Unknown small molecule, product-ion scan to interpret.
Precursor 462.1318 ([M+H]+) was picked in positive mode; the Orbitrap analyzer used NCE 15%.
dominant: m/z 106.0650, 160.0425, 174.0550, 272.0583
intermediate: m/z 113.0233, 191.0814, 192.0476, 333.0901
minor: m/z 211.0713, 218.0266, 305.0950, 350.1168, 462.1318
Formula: C21H23N3O7S
Name: Lenampicillin
Smiles: Cc1oc(=O)oc1COC(=O)C1N2C(=O)C(NC(=O)C(N)c3ccccc3)C2SC1(C)C
